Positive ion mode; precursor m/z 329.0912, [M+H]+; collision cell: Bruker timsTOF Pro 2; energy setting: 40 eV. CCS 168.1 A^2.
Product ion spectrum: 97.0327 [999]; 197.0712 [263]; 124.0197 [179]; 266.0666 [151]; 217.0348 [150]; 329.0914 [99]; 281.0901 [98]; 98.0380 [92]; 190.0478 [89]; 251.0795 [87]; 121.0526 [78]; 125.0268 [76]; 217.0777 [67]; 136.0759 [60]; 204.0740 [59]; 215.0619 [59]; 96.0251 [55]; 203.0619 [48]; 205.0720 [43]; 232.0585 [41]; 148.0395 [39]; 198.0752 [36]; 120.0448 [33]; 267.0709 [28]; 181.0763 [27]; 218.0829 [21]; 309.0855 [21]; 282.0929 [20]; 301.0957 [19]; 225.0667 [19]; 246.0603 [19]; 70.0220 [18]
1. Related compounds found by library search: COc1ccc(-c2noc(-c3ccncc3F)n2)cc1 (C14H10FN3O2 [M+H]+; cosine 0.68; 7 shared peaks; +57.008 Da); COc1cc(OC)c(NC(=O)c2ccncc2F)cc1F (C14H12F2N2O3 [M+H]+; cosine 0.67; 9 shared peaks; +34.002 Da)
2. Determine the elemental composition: C15H12F4N2O2
3. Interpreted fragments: 281.0901 C14H12F3N2O+, 266.0666 C13H9F3N2O+, 251.0795 C13H10F3N2+, 217.0348 C9H6F3NO2+, 197.0712 C12H9N2O+, 190.0478 C8H7F3NO+, 124.0197 C6H3FNO+, 97.0327 C5H4FN+
4. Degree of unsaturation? 9
5. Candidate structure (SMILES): c1cc(C(=O)N(CC(F)(F)F)c2ccccc2OC)c(F)cn1
